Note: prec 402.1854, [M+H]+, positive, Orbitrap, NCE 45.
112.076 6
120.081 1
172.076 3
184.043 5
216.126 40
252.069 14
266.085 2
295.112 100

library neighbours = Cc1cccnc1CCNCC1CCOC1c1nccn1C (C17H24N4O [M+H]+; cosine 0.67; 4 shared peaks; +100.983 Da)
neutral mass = 401.1773
formula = C21H27N3O3S
fragments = 295.112 C14H19N2O3S+; 252.069 C12H14NO3S+; 216.126 C13H16N2O+; 184.043 C8H10NO2S+; 172.076 C11H10NO+; 112.076 C6H10NO+
class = Organic oxygen compounds > Organooxygen compounds > Carbonyl compounds
smiles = Cc1cccc(CCN2CCC(C(=O)c3ccc(NS(C)(=O)=O)cc3)CC2)n1
